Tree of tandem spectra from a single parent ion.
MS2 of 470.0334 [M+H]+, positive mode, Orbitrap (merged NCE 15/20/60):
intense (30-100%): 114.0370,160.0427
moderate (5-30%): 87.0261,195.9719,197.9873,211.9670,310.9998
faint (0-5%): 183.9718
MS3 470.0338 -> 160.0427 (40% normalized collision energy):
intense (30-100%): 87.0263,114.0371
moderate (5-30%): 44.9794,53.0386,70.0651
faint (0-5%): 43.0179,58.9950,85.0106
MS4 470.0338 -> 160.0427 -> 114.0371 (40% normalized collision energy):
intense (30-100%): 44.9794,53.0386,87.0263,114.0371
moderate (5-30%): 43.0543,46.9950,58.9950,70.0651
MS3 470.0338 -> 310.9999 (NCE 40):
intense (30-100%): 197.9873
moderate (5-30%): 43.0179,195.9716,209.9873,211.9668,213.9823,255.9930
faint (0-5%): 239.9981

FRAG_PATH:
C19H18Cl2N3O5S+ -(C13H8Cl2N2O3)-> C6H10NO2S+ -(CH2O2)-> C5H8NS+
Which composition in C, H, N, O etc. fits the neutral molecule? C19H17Cl2N3O5S. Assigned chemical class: Amino acids, peptides, and analogues. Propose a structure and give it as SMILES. Cc1onc(-c2c(Cl)cccc2Cl)c1C(=O)NC1C(=O)N2C1SC(C)(C)C2C(=O)O. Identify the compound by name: dicloxacillin.
